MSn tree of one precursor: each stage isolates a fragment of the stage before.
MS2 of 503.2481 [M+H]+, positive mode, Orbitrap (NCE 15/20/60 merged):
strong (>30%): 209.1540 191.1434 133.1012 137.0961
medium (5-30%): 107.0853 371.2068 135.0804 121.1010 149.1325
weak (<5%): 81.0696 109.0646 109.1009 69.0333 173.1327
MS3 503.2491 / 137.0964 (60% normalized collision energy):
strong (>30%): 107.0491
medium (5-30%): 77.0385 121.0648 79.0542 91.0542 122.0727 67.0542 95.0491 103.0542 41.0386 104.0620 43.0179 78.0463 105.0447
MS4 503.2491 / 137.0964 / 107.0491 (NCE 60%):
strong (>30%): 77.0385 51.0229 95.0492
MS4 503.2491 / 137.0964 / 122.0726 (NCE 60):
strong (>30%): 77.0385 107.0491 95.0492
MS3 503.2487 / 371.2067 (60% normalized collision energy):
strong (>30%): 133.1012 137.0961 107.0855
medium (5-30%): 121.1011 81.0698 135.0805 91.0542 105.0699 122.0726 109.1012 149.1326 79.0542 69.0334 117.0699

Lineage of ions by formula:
C24H39O11+, minus C15H26O10 gives C9H13O+, minus C2H6 gives C7H7O+
C24H39O11+, minus C15H26O10 gives C9H13O+, minus CH3 gives C8H10O+
C24H39O11+, minus C5H8O4 gives C19H31O7+
formula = C24H38O11
class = Lipids and lipid-like molecules > Fatty Acyls > Fatty acyl glycosides
np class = Terpenoids > Apocarotenoids
name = Eriojaposide A
smiles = CC1=CC(=O)CC(C)(C)C1C=CC(C)OC1OC(COC2OCC(O)C(O)C2O)C(O)C(O)C1O
